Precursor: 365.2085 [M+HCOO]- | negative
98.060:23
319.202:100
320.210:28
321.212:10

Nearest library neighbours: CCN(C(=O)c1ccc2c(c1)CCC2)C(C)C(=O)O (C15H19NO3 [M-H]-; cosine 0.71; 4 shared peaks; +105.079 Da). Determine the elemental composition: C18H28N2O3. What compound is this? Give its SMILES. Cc1ccccc1C(CC(C)C)NC(=O)N1CCOC(CO)C1. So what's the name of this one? 2-(hydroxymethyl)-N-[3-methyl-1-(2-methylphenyl)butyl]morpholine-4-carboxamide. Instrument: Bruker timsTOF Pro 2. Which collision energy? 20 eV. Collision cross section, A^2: 190.0.
